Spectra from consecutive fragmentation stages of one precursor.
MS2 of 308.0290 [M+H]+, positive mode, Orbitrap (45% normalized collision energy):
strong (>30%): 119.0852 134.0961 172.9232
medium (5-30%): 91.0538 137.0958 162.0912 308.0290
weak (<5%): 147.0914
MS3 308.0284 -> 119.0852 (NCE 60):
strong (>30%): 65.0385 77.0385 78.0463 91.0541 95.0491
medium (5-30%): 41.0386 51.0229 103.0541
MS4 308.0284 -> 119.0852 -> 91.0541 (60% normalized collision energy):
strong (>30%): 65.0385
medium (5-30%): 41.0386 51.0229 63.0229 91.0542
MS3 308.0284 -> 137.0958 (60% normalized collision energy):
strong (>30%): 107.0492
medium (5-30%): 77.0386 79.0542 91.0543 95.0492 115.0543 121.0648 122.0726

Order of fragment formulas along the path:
C14H15BrNO2+ -(C5H4BrNO2)-> C9H11+ -(C2H4)-> C7H7+
Q: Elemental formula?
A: C14H14BrNO2
Q: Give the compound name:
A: 5-bromo-N-mesityl-2-furamide
Q: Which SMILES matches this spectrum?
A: Cc1cc(C)c(NC(=O)c2ccc(Br)o2)c(C)c1
